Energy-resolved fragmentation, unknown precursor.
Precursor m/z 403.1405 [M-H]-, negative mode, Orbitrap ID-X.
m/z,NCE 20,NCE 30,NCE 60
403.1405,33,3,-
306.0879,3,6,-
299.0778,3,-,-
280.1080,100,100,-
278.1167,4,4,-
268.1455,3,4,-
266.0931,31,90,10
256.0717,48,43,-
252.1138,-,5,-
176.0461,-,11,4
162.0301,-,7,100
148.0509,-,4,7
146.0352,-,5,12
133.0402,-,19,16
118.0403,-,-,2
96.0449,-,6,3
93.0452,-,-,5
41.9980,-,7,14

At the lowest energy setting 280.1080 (C16H14N3O2-) is the base peak; at the highest, 162.0301 (C7H4N3O2-) is.
{"fragments": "280.1080 C16H14N3O2-, 266.0931 C15H12N3O2-, 176.0461 C8H6N3O2-, 162.0301 C7H4N3O2-, 146.0352 C7H4N3O-, 41.9980 CNO-", "formula": "C22H20N4O4", "smiles": "O=C(Cn1c(=O)n(CCc2ccccc2)c(=O)c2ncccc21)NCc1ccco1"}
